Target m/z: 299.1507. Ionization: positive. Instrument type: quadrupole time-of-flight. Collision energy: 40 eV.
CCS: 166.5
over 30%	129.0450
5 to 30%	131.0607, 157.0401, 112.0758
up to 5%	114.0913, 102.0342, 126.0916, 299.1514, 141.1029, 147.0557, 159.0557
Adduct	[M+H]+
Formula	C16H18N4O2
Smiles	CN1CCOC2CN(C(=O)c3nccc4cccnc34)CC21
Name	rac-8-[(4aR,7aS)-4-methyl-octahydropyrrolo[3,4-b][1,4]oxazine-6-carbonyl]-1,7-naphthyridine
